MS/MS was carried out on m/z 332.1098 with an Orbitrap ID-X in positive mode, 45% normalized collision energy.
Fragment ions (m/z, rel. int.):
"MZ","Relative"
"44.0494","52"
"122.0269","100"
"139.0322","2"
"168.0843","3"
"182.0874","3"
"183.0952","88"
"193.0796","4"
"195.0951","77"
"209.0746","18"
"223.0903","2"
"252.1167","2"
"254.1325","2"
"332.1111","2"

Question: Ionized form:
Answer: [M+H]+
Question: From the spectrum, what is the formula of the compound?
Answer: C13H21N3O3S2
Question: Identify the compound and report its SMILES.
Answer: CCC1CCc2nc(NC(=O)CN(C)S(C)(=O)=O)sc2C1
